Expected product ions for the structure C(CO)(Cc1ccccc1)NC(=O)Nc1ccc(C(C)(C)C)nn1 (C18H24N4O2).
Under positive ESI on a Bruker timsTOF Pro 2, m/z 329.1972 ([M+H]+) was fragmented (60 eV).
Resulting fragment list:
large (30-100%):
122.072,136.088,137.095,152.119
medium (5-30%):
91.055,96.057,109.064,148.052,163.075,178.098
small (0-5%):
79.030,95.061,117.070,162.067
CCS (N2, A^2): 186.0
